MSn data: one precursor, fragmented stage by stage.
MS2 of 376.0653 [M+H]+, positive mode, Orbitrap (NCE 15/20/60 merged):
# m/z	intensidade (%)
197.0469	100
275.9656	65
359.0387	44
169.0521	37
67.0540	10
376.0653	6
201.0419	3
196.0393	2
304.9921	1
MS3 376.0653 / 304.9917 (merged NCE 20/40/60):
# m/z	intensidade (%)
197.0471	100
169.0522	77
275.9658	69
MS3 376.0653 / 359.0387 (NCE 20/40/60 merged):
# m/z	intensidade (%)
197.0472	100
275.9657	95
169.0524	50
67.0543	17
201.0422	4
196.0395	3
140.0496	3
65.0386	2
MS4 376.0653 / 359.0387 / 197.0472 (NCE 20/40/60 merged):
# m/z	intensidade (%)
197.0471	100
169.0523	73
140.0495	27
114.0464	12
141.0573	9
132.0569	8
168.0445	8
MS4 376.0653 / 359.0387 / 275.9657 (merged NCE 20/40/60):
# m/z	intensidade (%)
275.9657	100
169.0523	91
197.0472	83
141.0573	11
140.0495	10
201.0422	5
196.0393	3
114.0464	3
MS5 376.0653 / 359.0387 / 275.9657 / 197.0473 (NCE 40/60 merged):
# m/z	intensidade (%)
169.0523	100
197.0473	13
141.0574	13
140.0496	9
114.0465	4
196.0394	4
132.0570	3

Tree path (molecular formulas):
C17H19BrN3O2+, minus C4H9N gives C13H10BrN2O2+
C17H19BrN3O2+, minus H3N gives C17H16BrN2O2+, minus C5H9BrN gives C12H7NO2+
C17H19BrN3O2+, minus H3N gives C17H16BrN2O2+, minus C5H9N gives C12H7BrNO2+, minus Br gives C12H7NO2+
{"formula": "C17H18BrN3O2", "smiles": "c1ccnc(Oc2ccc(Br)cc2)c1C(=O)NCC(N)C1CC1"}
